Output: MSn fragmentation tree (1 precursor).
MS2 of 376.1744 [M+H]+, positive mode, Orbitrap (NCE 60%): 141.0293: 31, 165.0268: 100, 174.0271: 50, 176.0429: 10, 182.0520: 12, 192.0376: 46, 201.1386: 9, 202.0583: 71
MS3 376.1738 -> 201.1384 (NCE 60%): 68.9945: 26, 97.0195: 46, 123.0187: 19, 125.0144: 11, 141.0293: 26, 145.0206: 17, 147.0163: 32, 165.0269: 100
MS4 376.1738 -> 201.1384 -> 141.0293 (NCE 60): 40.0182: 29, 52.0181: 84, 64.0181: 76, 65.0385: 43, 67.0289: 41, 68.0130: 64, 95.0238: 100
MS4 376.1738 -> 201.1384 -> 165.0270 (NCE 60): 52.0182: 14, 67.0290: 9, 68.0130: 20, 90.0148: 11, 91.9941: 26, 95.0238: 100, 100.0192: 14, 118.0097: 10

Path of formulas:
C19H21F3N5+ -(C6H4F3N3)-> C13H17N2+
formula: C19H20F3N5
smiles: CC(C)(C)c1nc2ccccc2n1C1CN(c2nccc(C(F)(F)F)n2)C1
